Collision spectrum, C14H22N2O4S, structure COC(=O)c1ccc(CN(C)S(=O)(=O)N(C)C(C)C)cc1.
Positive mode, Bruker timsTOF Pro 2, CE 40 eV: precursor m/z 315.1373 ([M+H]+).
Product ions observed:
mass|Intensity|Ion
91.055|4|C7H7+
93.997|3|CH4NO2S+
108.012|3|C2H6NO2S+
118.042|2|C8H6O+
121.065|64|C8H9O+
137.039|6|
146.061|13|C9H8NO+
149.060|100|C9H9O2+
CCS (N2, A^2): 165.4
